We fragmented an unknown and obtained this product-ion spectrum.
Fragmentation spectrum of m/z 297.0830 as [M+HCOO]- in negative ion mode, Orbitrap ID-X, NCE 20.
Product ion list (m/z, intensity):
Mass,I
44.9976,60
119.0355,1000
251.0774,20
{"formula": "C10H12N4O4", "np_class": "Carbohydrates; Nucleosides; Purine nucleos(t)ides", "smiles": "OCC1OC(n2cnc3cncnc32)C(O)C1O", "name": "Nebularine"}
